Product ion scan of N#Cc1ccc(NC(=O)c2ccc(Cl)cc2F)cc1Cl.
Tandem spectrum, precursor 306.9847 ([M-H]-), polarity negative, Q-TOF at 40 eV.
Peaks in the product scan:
Intense (over 30%): 128.9912 [C6H3ClF-], 108.9848 [C6H2Cl-], 176.9861 [C8H2ClN2O-]. Moderate (5 to 30%): 141.0094 [C8HN2O-], 113.0153, 251.0012 [C14H4ClN2O-]. Faint (up to 5%): 286.9775 [C14H5Cl2N2O-].
Collision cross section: 164.6
